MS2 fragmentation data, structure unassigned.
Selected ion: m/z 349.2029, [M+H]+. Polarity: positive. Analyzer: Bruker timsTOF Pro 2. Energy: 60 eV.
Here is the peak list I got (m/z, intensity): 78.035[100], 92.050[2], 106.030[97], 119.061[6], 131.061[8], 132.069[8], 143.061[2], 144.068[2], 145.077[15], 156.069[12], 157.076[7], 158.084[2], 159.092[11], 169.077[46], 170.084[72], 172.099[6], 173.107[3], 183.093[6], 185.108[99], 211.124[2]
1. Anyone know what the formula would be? C21H24N4O
2. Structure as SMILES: CC(C)n1c(C2CCCN(C(=O)c3cccnc3)C2)nc2ccccc21
